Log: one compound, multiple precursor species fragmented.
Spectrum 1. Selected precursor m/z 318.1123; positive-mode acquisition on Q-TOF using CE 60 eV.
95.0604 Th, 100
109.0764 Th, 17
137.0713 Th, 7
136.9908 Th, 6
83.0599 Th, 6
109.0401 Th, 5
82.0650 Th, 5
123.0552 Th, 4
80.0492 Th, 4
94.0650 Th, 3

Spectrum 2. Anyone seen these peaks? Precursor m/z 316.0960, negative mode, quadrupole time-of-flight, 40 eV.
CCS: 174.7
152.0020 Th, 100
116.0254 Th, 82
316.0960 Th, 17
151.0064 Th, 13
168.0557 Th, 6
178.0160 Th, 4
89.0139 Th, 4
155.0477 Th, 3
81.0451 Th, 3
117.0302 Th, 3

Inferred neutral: 317.1050 from 318.1123 as [M+H]+, 317.1033 from 316.0960 as [M-H]-
Q: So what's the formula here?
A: C15H16ClN5O
Q: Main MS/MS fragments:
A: from the [M+H]+ precursor, 137.0713 C7H9N2O+, 136.9908 C6H2ClN2+, 109.0764 C6H9N2+, 95.0604 C5H7N2+, 83.0599 C4H7N2+
Q: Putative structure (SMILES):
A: N(c1ncc(C#N)cc1Cl)C1CCCOC1c1cnn(C)c1
